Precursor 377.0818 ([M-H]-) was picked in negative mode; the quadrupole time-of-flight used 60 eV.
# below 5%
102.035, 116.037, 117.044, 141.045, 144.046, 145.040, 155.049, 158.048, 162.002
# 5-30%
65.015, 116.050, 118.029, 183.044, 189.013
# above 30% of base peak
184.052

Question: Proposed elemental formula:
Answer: C18H14N6O2S
Question: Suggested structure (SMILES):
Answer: COc1cccc(-c2nsc(NC(=O)c3ccccc3-n3ccnn3)n2)c1
Question: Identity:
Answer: N-[3-(3-methoxyphenyl)-1,2,4-thiadiazol-5-yl]-2-(1H-1,2,3-triazol-1-yl)benzamide
